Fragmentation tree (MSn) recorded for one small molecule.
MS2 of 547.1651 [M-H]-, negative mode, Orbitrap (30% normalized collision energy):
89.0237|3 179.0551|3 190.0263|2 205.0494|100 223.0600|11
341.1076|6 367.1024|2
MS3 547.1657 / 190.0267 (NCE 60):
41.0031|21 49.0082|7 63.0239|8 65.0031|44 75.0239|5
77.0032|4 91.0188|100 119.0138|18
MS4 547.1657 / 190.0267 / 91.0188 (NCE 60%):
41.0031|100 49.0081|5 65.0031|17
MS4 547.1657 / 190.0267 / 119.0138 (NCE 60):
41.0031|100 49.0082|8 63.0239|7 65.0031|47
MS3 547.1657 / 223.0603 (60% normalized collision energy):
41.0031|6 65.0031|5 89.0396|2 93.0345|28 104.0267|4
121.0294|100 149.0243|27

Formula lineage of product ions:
C23H31O15-, minus C13H25O11 gives C10H6O4-, minus C4H3O3 gives C6H3O-
C23H31O15-, minus C13H25O11 gives C10H6O4-, minus C3H3O2 gives C7H3O2-
C23H31O15-, minus C12H20O10 gives C11H11O5-
So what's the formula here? C23H32O15
Structure, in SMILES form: COc1cc(C=CC(=O)OC2C(O)C(CO)OC2(CO)OC2OC(CO)C(O)C(O)C2O)cc(OC)c1O
Compound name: Sibiricose A6
